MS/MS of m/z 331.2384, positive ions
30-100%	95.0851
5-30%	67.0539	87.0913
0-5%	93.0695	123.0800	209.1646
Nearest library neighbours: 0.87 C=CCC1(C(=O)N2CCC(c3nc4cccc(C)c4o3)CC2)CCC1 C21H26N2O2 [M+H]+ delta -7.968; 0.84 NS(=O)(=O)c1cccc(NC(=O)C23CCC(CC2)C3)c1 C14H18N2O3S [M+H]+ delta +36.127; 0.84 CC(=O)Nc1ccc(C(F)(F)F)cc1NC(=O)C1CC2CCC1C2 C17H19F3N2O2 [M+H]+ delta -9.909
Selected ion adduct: [M+H]+
Composition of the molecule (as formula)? C20H30N2O2
Detected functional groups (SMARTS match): amide, piperazine
Name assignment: piperazine-1,4-diylbis(bicyclo[2.2.1]hept-2-ylmethanone)
Identify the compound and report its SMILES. O=C(C1CC2CCC1C2)N1CCN(C(=O)C2CC3CCC2C3)CC1
Instrument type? Orbitrap ID-X
Energy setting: NCE 60%
